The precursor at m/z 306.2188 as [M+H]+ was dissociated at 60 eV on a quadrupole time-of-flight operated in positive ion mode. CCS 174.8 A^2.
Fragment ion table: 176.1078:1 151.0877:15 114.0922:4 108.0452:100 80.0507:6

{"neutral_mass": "305.2103", "fragments": "151.0877 C8H11N2O+, 108.0452 C6H6NO+, 80.0507 C5H6N+", "formula": "C17H27N3O2", "rdbe": "6", "groups": "amide; tertiary amine; morpholine", "smiles": "Cc1[nH]ccc1C(=O)N(CCN1CCOCC1)C1CCCC1"}
